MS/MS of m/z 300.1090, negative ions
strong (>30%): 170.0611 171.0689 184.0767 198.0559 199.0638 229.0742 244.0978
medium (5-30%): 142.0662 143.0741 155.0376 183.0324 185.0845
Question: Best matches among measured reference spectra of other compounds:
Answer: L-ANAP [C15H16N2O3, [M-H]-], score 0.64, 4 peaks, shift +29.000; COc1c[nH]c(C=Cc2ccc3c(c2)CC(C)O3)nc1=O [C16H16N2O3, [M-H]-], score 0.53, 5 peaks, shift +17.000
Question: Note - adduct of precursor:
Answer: [M-H]-
Question: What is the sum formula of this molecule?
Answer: C14H15N5O3
Question: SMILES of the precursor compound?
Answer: COC(=O)C1=C(C)Nc2nnnn2C1c1cccc(OC)c1
Question: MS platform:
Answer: Orbitrap ID-X, MSn scans merged into one pseudo-MS2
Question: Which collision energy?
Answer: stepped or merged NCE 20/30/40/60
